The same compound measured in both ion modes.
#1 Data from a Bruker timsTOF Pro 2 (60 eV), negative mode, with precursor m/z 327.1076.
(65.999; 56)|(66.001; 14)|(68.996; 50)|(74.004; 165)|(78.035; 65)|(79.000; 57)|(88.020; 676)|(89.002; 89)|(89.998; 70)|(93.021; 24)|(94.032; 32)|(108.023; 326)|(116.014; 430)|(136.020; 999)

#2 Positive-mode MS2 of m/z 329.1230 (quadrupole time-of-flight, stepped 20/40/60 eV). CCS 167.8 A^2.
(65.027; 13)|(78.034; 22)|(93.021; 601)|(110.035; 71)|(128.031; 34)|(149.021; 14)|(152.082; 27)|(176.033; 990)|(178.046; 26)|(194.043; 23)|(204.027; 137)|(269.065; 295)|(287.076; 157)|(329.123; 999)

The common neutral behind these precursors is 328.1149 from 327.1076 as [M-H]-; 328.1157 from 329.1230 as [M+H]+.
- Give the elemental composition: C14H15F3N4O2
- Which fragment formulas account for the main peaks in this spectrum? from the [M-H]- precursor, 136.020 C7H3FNO-, 116.014 C7H2NO-, 89.002 C6HO-, 88.020 C6H2N-, 74.004 C5N-
- What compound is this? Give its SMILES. CCCn1nccc1NC(=O)c1cccc(OCC(F)(F)F)n1
- What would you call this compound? N-(1-propyl-1H-pyrazol-5-yl)-6-(2,2,2-trifluoroethoxy)pyridine-2-carboxamide
